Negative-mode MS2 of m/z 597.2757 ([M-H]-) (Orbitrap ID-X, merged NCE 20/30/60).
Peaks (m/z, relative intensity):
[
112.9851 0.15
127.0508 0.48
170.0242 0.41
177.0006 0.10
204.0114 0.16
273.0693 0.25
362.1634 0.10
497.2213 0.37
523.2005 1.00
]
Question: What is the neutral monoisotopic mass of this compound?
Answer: 598.2825
Question: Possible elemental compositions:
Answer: C23H50Cl2FN4O6P (+0.1 ppm), C29H36F2N8O4 (+0.4 ppm), C31H42N4O6S (+0.8 ppm), C26H48ClF5N2OS2 (+2.2 ppm); 259 CHNOPSFCl formulas within 5 ppm
Question: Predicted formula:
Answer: C31H42N4O6S
Question: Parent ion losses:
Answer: C5H8O2 (a Boc group, as isobutene + CO2) to 497.2213
Question: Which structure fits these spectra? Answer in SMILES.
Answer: CC(C(=O)NC(C(=O)N1CCCC1c1nc(C(=O)c2cccc(O)c2)cs1)C1CCCCC1)N(C)C(=O)OC(C)(C)C
Question: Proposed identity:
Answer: cIAP1 ligand 1
